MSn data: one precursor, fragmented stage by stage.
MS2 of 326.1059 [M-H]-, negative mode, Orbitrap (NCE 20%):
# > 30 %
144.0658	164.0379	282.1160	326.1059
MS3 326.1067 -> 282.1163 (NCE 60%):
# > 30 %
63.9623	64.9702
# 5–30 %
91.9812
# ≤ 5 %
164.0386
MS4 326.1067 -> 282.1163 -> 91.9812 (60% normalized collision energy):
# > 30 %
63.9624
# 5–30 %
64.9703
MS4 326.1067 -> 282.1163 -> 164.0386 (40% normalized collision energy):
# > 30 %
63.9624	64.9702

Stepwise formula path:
C15H20NO5S- -(CO2)-> C14H20NO3S- -(C13H18O)-> CH2NO2S-
C15H20NO5S- -(CO2)-> C14H20NO3S- -(C9H10)-> C5H10NO3S-
formula: C15H21NO5S
smiles: COC1(C(=O)O)CCN(S(=O)(=O)Cc2c(C)cccc2C)C1
